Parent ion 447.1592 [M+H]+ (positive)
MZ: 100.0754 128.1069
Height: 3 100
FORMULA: C22H24ClFN4O3
CLASS: Diazanaphthalenes / Benzodiazines
SMILES: COc1cc2ncnc(Nc3ccc(F)c(Cl)c3)c2cc1OCCCN1CCOCC1
NAME: Gefitinib
INSTRUMENT: Orbitrap ID-X
COLLISION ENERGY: 30% (normalized)
